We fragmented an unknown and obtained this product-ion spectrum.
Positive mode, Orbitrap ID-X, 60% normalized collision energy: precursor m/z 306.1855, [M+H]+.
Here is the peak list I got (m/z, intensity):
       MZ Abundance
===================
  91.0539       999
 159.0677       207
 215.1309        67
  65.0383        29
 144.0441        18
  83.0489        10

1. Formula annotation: C21H23NO
2. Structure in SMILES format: CC1(C)CC(=O)C=C(N(Cc2ccccc2)c2ccccc2)C1
